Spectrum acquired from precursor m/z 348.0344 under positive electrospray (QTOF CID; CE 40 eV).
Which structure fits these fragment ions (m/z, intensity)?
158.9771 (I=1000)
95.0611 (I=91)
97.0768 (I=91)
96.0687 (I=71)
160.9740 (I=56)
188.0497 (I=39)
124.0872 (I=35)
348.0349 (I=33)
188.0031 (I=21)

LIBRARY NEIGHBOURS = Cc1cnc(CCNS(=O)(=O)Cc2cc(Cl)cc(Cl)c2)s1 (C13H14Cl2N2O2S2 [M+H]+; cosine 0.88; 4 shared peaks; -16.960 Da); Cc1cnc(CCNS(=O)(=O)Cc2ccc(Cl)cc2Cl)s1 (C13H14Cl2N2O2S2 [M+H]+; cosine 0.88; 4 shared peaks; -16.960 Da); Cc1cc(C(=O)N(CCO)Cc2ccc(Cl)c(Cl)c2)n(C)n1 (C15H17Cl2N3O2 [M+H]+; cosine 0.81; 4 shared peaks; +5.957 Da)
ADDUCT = [M+H]+
CANDIDATE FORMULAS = C10H9F4NO8 (+2.0 ppm), C13H15Cl2N3O2S (+2.7 ppm), C19H9NO4S (+5.5 ppm), C17H11F2NOS2 (+6.1 ppm); 116 CHNOPSFCl formulas within 10 ppm
FORMULA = C13H15Cl2N3O2S
FRAGMENTS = 188.0497 C6H10N3O2S+, 97.0768 C5H9N2+, 96.0687 C5H8N2+, 95.0611 C5H7N2+
RDBE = 7
NAME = N-[(3,5-dichlorophenyl)methyl]-N,1,4-trimethyl-1H-pyrazole-5-sulfonamide
SMILES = Cc1cnn(C)c1S(=O)(=O)N(C)Cc1cc(Cl)cc(Cl)c1
